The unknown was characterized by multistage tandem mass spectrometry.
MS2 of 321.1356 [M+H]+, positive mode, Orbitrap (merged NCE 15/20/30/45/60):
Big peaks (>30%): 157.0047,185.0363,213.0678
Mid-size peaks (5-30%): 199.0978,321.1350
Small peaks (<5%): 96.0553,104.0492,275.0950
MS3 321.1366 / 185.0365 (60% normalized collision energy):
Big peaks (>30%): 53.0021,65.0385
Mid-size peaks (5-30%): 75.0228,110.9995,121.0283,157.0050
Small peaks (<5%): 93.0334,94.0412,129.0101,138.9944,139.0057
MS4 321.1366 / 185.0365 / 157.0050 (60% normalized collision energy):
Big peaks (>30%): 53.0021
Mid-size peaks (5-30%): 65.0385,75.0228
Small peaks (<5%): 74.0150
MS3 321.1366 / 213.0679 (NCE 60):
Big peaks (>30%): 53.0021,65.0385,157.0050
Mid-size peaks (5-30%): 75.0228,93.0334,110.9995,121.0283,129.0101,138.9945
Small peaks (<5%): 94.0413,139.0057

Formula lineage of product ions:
C17H22ClN2O2+, minus C8H12N2 gives C9H10ClO2+, minus C2H4 gives C7H6ClO2+
C17H22ClN2O2+, minus C6H8N2 gives C11H14ClO2+
formula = C17H21ClN2O2
smiles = CCOc1cc(CNCc2ccccn2)cc(Cl)c1OCC
